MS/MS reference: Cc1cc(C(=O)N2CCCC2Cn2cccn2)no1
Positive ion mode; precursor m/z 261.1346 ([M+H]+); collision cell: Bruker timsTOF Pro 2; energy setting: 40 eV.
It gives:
82.066 [4]
84.081 [4]
110.024 [100]
110.061 [5]
193.098 [29]
